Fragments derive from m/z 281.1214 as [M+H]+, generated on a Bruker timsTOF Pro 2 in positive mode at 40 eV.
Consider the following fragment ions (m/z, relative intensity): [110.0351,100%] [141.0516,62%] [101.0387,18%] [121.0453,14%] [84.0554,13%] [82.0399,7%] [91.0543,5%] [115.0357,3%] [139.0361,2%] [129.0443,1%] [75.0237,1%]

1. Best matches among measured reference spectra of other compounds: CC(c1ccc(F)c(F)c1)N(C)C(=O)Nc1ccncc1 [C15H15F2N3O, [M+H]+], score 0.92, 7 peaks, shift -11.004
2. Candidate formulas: C13H14F2N4O (+2.0 ppm), C13H22F2S2 (+3.7 ppm), C12H18F2O5 (+6.8 ppm), C14H23Cl2F (-7.0 ppm); 21 CHNOPSFCl formulas within 10 ppm
3. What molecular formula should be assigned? C13H14F2N4O
4. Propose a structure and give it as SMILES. C(=O)(Nc1cn[nH]c1)N(C)C(C)c1ccc(F)c(F)c1
